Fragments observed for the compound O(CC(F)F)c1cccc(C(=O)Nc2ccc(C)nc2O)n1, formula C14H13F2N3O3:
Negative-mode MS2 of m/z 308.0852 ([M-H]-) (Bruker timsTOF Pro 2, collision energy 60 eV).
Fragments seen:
149.0347:100 121.0393:24 94.0291:19 92.0141:10 118.0262:8 143.0246:5 118.0303:5 133.0419:5 90.0333:4 107.0223:3 90.0369:2 133.0353:2
